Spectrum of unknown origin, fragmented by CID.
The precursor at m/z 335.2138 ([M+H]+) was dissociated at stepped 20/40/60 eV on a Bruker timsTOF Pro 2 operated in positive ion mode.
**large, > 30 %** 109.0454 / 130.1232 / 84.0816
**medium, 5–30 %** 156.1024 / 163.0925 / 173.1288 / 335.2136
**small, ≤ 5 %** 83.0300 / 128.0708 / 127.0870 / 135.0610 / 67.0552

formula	C19H27FN2O2
smiles	CCOC1CCN(C(=O)NC(c2ccc(F)cc2)C2CCC2)CC1
name	N-[cyclobutyl(4-fluorophenyl)methyl]-4-ethoxypiperidine-1-carboxamide
